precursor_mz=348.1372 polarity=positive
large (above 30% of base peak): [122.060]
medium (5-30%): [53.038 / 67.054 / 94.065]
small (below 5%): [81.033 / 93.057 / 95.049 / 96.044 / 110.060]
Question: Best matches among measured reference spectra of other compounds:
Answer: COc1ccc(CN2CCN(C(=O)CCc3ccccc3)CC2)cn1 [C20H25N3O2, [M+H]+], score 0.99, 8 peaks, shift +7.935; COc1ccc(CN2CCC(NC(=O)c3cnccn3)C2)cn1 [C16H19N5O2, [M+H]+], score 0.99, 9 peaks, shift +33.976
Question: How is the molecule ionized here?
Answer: [M+H]+
Question: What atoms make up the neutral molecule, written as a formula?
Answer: C17H21N3O3S
Question: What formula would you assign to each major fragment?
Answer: 122.060 C7H8NO+, 94.065 C6H8N+, 67.054 C5H7+, 53.038 C4H5+
Question: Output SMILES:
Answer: COc1ccc(CN2CCC(NS(=O)(=O)c3ccccc3)C2)cn1
Question: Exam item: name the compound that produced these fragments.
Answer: N-{1-[(6-METHOXYPYRIDIN-3-YL)METHYL]PYRROLIDIN-3-YL}BENZENESULFONAMIDE
Question: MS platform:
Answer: Orbitrap ID-X
Question: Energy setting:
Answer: 60% (normalized)
